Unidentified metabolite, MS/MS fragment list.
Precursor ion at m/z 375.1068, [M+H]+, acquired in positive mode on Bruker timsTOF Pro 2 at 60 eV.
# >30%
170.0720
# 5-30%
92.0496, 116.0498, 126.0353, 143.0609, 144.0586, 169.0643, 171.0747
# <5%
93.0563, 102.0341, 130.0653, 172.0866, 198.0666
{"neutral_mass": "374.0991", "precursor_ion": "C18H14F3N4O2+", "formula": "C18H13F3N4O2", "groups": "amide; aniline nitrogen; benzene ring; pyrimidine; aryl fluoride", "smiles": "n1cccnc1Nc1cccc(C(=O)Nc2ccc(OC(F)F)c(F)c2)c1"}
